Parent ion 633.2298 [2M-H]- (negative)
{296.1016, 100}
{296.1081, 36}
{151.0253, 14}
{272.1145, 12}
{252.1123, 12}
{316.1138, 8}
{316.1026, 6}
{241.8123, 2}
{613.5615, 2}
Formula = C16H16FN3O3
Precursor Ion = C32H31F2N6O6-
Instrument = Bruker timsTOF Pro 2
Collision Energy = 40 eV
Ccs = 248.2
